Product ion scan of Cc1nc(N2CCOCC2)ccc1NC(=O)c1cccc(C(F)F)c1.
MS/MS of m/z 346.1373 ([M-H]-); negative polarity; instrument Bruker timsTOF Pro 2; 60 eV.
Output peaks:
strong (>30%): 87.0243 [C7H3-] 107.0307 [C7H4F-] 127.0366 [C7H5F2-]
medium (5-30%): 172.0521 [C9H6N3O-] 270.0853 [C15H10F2N3-] 282.0856 [C16H10F2N3-] 288.0952 [C15H12F2N3O-] 300.0975 [C16H12F2N3O-]
Ion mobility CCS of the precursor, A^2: 189.0
